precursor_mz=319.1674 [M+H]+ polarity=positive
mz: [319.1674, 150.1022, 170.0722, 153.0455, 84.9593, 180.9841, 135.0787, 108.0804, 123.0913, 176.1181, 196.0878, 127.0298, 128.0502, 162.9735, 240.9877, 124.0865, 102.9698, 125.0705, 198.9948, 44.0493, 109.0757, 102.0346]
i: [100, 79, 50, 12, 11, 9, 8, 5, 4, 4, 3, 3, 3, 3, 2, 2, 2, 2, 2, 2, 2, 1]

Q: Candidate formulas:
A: C15H19FN6O (-1.0 ppm), C7H21ClF2N10 (-1.9 ppm), C17H23ClN4 (-3.1 ppm), C14H23FN2O5 (+3.2 ppm); 16 CHNOPSFCl formulas within 5 ppm
Q: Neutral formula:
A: C15H19FN6O
Q: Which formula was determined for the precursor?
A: C15H20FN6O+
Q: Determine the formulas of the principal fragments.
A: 170.0722 C7H9FN3O+, 153.0455 C7H6FN2O+, 150.1022 C8H12N3+
Q: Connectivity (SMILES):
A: CCc1cnc(N2CCN(c3nc(C)c(F)c(=O)[nH]3)CC2)nc1
Q: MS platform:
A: Orbitrap ID-X
Q: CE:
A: NCE 20/45/60 merged
